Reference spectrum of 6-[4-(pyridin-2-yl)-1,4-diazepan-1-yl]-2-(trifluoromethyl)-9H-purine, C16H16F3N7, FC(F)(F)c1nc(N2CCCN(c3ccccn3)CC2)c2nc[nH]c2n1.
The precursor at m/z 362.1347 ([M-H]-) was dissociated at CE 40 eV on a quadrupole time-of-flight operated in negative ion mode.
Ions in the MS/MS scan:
mz,intensity
117.0208,11
186.0160,26
212.0194,18
226.0342,12
227.0420,16
228.0501,66
230.0662,15
362.1347,100
CCS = 178.8
